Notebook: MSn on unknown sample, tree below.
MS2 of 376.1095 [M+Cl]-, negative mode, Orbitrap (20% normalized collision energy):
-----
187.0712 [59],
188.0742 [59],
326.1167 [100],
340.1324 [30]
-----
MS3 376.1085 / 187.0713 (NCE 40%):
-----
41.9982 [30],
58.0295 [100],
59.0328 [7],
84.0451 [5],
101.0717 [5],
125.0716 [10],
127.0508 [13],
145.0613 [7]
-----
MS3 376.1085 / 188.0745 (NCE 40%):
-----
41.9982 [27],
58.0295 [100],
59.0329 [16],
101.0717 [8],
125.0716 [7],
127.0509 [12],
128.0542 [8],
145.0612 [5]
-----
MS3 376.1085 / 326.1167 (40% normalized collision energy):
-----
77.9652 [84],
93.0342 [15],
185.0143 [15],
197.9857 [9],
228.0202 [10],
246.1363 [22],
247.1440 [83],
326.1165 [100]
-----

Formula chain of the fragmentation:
C15H23ClN3O4S-, minus CH3Cl gives C14H20N3O4S-
FORMULA: C15H23N3O4S
CLASS: Benzenoids > Benzene and substituted derivatives > Benzenesulfonamides
SMILES: O=S(N)(=O)c1ccc(OC)c(C(=O)NCC2CCCN2CC)c1
NAME: Levosulpiride
